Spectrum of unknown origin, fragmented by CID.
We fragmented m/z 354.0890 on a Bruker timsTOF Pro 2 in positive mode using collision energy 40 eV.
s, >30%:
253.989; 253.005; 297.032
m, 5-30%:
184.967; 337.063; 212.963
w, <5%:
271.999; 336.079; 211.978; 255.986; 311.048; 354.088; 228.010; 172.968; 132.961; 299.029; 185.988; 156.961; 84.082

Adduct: [M+H]+
Neutral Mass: 353.0810
Fragments: 337.063 C15H15Cl2N4O+; 336.079 C15H16Cl2N5+; 311.048 C13H13Cl2N4O+; 297.032 C12H11Cl2N4O+; 253.989 C10H6Cl2N3O+; 253.005 C10H7Cl2N4+; 211.978 C8H4Cl2N3+
Formula: C15H17Cl2N5O
Rdbe: 9
Smiles: Cc1nc(C(=O)N2CCNCC2C)nn1-c1c(Cl)cccc1Cl
